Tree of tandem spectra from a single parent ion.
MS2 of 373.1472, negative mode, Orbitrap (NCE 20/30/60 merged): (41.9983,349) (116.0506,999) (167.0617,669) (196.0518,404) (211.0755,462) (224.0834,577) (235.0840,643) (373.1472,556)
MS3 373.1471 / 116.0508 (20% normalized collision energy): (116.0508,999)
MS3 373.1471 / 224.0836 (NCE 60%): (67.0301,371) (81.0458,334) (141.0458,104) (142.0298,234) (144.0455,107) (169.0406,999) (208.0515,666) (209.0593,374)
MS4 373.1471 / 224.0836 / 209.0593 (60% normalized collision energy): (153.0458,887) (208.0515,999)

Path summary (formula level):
C22H18FN4O-, minus C14H12FN3O gives C8H6N-
C22H18FN4O-, minus C9H8FN gives C13H10N3O-, minus CH3 gives C12H7N3O-
Adduct: [M-H]-
Formula: C22H19FN4O
Smiles: Cn1ccnc1C(NC(=O)C1CC1c1ccc(C#N)cc1)c1ccccc1F
